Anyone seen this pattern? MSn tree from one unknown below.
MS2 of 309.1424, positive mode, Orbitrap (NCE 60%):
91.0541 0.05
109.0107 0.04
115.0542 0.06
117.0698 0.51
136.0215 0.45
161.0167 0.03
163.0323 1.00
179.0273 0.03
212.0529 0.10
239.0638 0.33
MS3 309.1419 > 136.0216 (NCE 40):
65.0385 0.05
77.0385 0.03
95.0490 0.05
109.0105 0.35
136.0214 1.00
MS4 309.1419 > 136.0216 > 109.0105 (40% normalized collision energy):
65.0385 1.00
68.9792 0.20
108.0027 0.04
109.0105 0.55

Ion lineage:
C19H21N2S+ -(C12H15N)-> C7H6NS+ -(CHN)-> C6H5S+
Q: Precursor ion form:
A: [M+H]+
Q: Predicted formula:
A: C19H20N2S
Q: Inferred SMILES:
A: CC(C)C1CN2C(=NC1c1ccccc1)Sc1ccccc12
